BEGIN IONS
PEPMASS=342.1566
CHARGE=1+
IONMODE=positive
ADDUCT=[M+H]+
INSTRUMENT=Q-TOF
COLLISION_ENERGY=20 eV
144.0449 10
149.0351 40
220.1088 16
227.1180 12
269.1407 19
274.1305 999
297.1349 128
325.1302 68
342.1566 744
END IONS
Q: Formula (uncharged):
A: C17H19N5O3
Q: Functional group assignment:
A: amide; pyridine; piperidine
Q: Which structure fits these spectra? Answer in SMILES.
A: NC(=O)c1ccc(C(=O)N2CCCC(c3noc(C4CC4)n3)C2)cn1
